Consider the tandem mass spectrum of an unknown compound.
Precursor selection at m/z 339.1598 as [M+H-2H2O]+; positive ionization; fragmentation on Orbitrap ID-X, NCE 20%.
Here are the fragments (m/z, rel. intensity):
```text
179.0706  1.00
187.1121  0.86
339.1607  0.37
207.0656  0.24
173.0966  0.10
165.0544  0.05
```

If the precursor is [M+H-2H2O]+, then M = 339.1598 + 35.0139 = 374.1737 Da.
Candidates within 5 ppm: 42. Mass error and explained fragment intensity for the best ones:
C18H27FO7 -1.1 ppm, 100%
C21H26O6 +1.9 ppm, 100%
C19H28F2O3S +2.5 ppm, 100%
C16H27ClN4O4 +4.2 ppm, 89%
C15H27N4O5P +4.7 ppm, 89%
Tie-break: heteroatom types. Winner C21H26O6 (+1.9 ppm, RDBE 9); runner-up C18H27FO7 needs more element kinds.
Fragment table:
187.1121 C13H15O+, loss of C8H8O3
179.0706 C10H11O3+, loss of C11H12O
173.0966 C12H13O+, loss of C9H10O3
165.0544 C9H9O3+, loss of C12H14O
Candidate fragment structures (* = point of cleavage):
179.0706 *CCc1cc(OC)c2c(c1)OCO2
165.0544 *Cc1cc(OC)c2c(c1)OCO2
Candidate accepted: OC(COc1ccc(CCc2cc(OC)c3c(c2)OCO3)cc1)C(C)(C)O, C21H26O6.
Isomeric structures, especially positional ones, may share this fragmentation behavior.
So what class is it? Phenylpropanoids and polyketides > Stilbenes
